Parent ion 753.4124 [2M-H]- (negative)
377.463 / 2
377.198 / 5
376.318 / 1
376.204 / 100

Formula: C23H27N3O2
Identify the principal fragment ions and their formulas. 376.204 C23H26N3O2-
Instrument: Bruker timsTOF Pro 2
CE: stepped 20/40/60 eV
Collision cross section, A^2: 271.2
